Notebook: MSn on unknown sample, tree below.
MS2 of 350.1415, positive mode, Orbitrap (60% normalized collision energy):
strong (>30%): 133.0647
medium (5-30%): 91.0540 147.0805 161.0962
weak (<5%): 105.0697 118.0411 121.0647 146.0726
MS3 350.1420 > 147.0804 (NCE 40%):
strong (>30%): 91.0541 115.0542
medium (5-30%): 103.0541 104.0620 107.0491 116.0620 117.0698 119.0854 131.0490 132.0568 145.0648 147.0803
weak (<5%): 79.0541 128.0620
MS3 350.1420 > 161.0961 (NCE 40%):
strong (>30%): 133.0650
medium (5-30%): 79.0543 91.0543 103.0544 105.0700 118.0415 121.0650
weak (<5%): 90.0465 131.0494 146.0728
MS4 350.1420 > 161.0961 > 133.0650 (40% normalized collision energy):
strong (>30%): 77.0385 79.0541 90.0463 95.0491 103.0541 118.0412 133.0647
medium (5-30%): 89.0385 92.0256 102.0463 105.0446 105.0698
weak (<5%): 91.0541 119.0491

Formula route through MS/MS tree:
C18H24NO4S+ -(C8H13NO3S)-> C10H11O+
C18H24NO4S+ -(C7H11NO3S)-> C11H13O+ -(C2H4)-> C9H9O+
Adduct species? [M+H]+. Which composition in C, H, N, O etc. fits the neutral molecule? C18H23NO4S. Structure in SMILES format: COc1ccc(C2(C(=O)N3CC4CCS(=O)(=O)C4C3)CCC2)cc1. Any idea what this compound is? rac-(3aR,6aR)-5-[1-(4-methoxyphenyl)cyclobutanecarbonyl]-hexahydro-2H-1lambda6-thieno[2,3-c]pyrrole-1,1-dione.
